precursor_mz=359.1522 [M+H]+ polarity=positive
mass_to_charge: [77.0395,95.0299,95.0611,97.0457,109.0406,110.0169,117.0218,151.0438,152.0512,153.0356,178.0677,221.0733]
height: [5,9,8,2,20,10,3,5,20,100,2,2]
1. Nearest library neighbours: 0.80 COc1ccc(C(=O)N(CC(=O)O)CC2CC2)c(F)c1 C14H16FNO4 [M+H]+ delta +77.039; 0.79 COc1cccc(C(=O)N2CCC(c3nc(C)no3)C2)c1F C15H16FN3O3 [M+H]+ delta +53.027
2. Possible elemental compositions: C18H19FN4O3 (+2.2 ppm), C12H21F3N4O5 (-4.1 ppm), C15H29ClFO4P (-7.5 ppm); 76 CHNOPSFCl formulas within 10 ppm
3. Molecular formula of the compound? C18H19FN4O3
4. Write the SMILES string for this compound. COc1ccc(-c2nnc(C3CCCOC3c3cnn(C)c3)o2)c(F)c1
5. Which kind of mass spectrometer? Bruker timsTOF Pro 2
6. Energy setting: 60 eV
7. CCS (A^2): 182.0
